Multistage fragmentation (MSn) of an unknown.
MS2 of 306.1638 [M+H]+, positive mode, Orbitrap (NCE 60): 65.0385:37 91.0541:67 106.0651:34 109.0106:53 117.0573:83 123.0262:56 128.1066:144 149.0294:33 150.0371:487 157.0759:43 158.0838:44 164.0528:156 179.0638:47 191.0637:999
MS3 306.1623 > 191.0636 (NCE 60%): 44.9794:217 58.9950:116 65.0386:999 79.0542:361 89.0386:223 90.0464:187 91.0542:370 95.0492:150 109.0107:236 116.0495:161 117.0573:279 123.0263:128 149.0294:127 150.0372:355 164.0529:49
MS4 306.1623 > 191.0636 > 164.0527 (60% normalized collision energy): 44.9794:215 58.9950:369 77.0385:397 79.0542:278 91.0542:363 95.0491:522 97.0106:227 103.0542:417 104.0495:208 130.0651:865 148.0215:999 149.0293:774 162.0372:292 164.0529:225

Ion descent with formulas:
C16H24N3OS+ -(C6H13NO)-> C10H11N2S+ -(CHN)-> C9H10NS+
FORMULA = C16H23N3OS
SMILES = Cc1nc(C)c2c(C)c(CNCC3CCCCO3)sc2n1
